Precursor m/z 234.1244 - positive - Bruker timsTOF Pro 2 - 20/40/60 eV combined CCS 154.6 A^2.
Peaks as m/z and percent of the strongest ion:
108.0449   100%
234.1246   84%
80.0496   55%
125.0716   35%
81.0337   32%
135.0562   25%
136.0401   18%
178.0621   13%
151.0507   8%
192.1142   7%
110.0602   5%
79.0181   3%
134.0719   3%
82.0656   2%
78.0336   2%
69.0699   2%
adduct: [M+H-CH3OH]+
neutral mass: 265.1426
precursor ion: C12H16N3O2+
fragments: 125.0716 C6H9N2O+; 108.0449 C6H6NO+; 80.0496 C5H6N+
formula: C13H19N3O3
rdbe: 6
groups: methoxy; aniline nitrogen; furan
smiles: COCc1ccc(CNc2nnc(C(C)(C)C)o2)o1
